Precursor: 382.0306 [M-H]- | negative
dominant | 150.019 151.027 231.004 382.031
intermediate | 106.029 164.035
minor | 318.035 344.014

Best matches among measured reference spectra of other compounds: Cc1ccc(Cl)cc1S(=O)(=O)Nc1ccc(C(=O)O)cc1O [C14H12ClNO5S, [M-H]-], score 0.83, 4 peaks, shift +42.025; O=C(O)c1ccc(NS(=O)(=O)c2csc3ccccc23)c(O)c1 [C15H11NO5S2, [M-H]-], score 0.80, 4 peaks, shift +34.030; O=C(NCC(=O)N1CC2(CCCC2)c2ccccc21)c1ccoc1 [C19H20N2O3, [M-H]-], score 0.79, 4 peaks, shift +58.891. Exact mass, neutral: 383.0392. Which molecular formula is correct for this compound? C15H8F7NO3. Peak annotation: 231.004 C8H2F7-, 151.027 C7H5NO3-, 150.019 C7H4NO3-. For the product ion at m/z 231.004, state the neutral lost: C7H5NO3. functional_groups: carboxylic acid; phenol; aniline nitrogen; benzene ring; trifluoromethyl; aryl fluoride. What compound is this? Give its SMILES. O=C(O)c1cc(NCc2c(F)c(F)c(C(F)(F)F)c(F)c2F)ccc1O. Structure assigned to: Nelonemdaz. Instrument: Orbitrap ID-X. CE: NCE 20.
